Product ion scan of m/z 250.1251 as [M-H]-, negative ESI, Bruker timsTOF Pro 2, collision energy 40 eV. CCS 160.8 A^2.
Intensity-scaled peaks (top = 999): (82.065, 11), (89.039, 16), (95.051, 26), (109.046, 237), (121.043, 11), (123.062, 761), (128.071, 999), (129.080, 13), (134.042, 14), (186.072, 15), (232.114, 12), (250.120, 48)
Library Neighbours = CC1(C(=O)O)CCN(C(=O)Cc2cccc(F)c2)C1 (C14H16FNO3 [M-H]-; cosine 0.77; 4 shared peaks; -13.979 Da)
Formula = C14H18FNO2
Fragments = 128.071 C6H10NO2-, 123.062 C8H8F-, 109.046 C7H6F-
Rdbe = 6
Groups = carboxylic acid, tertiary amine, benzene ring, piperidine, aryl fluoride
Smiles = O=C(O)C1CCCCN1Cc1cc(F)ccc1C
Name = 1-[(5-fluoro-2-methylphenyl)methyl]piperidine-2-carboxylic acid
